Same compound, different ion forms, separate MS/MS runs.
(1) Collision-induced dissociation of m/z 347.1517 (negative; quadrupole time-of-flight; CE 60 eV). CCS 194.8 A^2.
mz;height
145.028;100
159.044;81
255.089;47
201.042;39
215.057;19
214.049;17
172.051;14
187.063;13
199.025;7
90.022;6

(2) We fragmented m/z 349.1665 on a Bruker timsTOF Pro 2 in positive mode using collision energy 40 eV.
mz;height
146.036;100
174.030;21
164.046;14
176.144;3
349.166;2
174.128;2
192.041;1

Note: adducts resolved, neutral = 348.1590 from 347.1517 as [M-H]-, 348.1592 from 349.1665 as [M+H]+.
formula: C20H20N4O2
fragments: from the [M-H]- precursor, 255.089 C13H11N4O2-; 215.057 C10H7N4O2-; 214.049 C10H6N4O2-; 201.042 C9H5N4O2-; 187.063 C9H7N4O-
smiles: O=C(c1cc2c(=O)[nH]cnc2cn1)N1CCC(Cc2ccccc2)CC1
